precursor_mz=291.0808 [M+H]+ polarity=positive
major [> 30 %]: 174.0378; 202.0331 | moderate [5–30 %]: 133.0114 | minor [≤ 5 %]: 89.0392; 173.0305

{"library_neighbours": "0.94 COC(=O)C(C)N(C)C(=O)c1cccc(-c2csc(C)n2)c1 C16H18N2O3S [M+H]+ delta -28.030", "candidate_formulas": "C22H10O (+1.2 ppm), C14H14N2O3S (+3.5 ppm), C10H18F3O2PS (+6.2 ppm); 55 CHNOPSFCl formulas within 10 ppm", "formula": "C14H14N2O3S", "fragments": "202.0331 C11H8NOS+; 174.0378 C10H8NS+", "rdbe": "9", "groups": "carboxylic acid, amide, benzene ring, thiazole", "name": "3-{[3-(2-methyl-1,3-thiazol-4-yl)phenyl]formamido}propanoic acid", "smiles": "Cc1nc(-c2cccc(C(=O)NCCC(=O)O)c2)cs1", "instrument": "Bruker timsTOF Pro 2", "collision_energy": "40 eV", "ccs": "170.8"}
